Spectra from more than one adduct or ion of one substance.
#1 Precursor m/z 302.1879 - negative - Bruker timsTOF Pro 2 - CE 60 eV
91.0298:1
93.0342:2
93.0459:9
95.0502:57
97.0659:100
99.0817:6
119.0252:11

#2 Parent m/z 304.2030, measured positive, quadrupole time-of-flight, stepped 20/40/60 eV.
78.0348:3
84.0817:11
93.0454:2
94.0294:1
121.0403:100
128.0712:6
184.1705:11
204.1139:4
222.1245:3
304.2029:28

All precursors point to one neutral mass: 303.1952 from 302.1879 as [M-H]-, 303.1957 from 304.2030 as [M+H]+.
Question: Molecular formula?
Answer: C17H25N3O2
Question: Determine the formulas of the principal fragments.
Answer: from the [M+H]+ precursor, 204.1139 C11H14N3O+, 184.1705 C11H22NO+, 128.0712 C6H10NO2+, 121.0403 C6H5N2O+, 84.0817 C5H10N+
Question: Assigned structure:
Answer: O=C(Nc1cccnc1)N1CCC(OC2CCCCC2)CC1
